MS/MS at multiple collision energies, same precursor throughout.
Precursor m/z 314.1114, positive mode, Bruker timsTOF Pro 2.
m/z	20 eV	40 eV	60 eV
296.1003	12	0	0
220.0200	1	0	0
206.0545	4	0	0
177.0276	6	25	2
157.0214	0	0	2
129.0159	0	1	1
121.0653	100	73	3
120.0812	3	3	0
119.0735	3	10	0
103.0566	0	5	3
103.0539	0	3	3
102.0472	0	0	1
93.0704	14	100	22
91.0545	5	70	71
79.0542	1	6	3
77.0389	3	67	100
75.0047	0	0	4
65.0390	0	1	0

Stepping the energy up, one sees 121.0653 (C8H9O+) lose its lead to 77.0389 (C6H5+).
{"adduct": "[M+H]+", "formula": "C14H14F3N3O2", "smiles": "Cc1c(C(F)(F)F)n[nH]c1C(=O)NCc1ccc(CO)cc1"}
